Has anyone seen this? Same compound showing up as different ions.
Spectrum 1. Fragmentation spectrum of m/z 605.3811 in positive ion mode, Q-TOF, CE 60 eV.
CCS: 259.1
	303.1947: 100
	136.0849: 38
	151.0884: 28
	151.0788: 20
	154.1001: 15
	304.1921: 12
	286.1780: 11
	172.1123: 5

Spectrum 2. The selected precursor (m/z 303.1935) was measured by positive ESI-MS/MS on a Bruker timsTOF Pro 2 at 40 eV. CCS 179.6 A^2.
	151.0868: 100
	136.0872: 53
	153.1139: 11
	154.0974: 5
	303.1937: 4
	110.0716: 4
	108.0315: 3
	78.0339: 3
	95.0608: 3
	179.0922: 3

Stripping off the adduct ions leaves 302.1869 from 605.3811 as [2M+H]+, 302.1862 from 303.1935 as [M+H]+.
- Candidate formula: C15H22N6O
- Write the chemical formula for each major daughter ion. from the [M+H]+ precursor, 154.0974 C7H12N3O+, 153.1139 C7H13N4+, 151.0868 C8H11N2O+, 136.0872 C7H10N3+, 110.0716 C5H8N3+
- In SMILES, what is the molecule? Cc1nnc2n1CC(NC(=O)c1cc(CC(C)C)n[nH]1)CC2
